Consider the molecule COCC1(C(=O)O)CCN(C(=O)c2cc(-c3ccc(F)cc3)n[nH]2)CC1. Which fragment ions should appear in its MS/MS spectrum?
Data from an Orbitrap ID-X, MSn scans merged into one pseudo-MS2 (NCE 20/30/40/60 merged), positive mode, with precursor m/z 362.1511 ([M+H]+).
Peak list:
mz[57.013]=3 / mz[83.029]=3 / mz[96.081]=20 [C6H10N+] / mz[107.029]=13 / mz[128.107]=14 [C7H14NO+] / mz[133.045]=6 / mz[134.040]=48 / mz[156.102]=12 [C8H14NO2+] / mz[161.051]=4 [C9H6FN2+] / mz[174.113]=5 [C8H16NO3+] /
mz[189.046]=19 [C10H6FN2O+] / mz[207.057]=100 / mz[218.073]=8 [C11H9FN3O+] / mz[284.120]=15 [C16H15FN3O+] / mz[316.146]=24 [C17H19FN3O2+] / mz[344.140]=5 [C18H19FN3O3+] / mz[362.151]=25 [C18H21FN3O4+]
